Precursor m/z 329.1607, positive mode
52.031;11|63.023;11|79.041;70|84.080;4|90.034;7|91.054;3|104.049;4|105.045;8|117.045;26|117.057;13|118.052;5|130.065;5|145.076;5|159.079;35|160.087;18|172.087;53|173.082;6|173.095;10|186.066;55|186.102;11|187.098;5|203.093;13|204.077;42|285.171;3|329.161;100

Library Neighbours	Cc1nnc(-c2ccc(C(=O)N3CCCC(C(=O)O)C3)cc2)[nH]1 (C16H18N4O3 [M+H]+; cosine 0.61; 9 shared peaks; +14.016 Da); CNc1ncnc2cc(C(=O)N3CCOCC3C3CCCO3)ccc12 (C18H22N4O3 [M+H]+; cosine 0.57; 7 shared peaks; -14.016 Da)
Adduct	[M+H]+
Formula	C17H20N4O3
Smiles	Cn1nc(-c2ccncc2)cc1C(=O)N1CCCCC1CC(=O)O
Instrument	Orbitrap ID-X, MSn scans merged into one pseudo-MS2
Collision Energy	stepped or merged NCE 20/40/60
